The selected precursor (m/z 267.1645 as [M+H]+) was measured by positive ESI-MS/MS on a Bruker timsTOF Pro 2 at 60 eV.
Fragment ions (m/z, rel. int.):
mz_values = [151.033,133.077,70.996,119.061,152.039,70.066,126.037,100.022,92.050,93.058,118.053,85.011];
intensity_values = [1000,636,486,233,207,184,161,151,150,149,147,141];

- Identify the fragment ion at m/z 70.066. C4H8N+
- Molecular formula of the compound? C13H22N4S
- Structural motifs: primary amine; tertiary amine; aniline nitrogen; piperidine; thiazole
- Compound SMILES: CN(c1nc(CN2CCC(N)CC2)cs1)C1CC1
- Annotated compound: 1-({2-[cyclopropyl(methyl)amino]-1,3-thiazol-4-yl}methyl)piperidin-4-amine
